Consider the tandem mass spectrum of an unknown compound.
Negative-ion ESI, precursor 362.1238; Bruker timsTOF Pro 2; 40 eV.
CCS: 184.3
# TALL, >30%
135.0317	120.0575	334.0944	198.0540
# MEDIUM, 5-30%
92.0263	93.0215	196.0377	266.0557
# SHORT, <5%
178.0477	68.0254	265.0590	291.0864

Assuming [M-H]-, what neutral mass results? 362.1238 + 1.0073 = 363.1311 Da.
84 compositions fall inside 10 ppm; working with C17H16F3N5O (+1.1 ppm; RDBE 11).
Proposed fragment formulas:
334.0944 C15H11F3N5O-, loss of ethylene (C2H4)
198.0540 C10H7F3N-, loss of C7H8N4O
196.0377 C10H5F3N-, loss of C7H10N4O
178.0477 C10H6F2N-, loss of C7H9FN4O
135.0317 C5H3N4O-, loss of C12H12F3N
Assign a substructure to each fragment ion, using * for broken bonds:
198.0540 *c1cc2cc(C(F)(F)F)ccc2n1C
196.0377 *c1cc2cc(C(F)(F)F)ccc2n1C
Our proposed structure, FC(F)(F)c1ccc2c(c1)cc(C(=O)NC1(c3nnc[nH]3)CCC1)n2C, matches the formula C17H16F3N5O.
